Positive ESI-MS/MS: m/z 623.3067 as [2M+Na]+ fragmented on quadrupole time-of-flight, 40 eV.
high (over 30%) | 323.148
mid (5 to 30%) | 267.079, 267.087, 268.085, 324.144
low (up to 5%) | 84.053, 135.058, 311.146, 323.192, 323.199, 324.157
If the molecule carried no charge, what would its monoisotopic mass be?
300.1586
Determine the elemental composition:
C16H20N4O2
Which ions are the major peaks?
323.148 C16H20N4NaO2+, 267.087 C14H11N4O2+
Please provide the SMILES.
n1c(NC(=O)C2CCC(=O)N2)n(C(C)(C)C)c2ccccc12
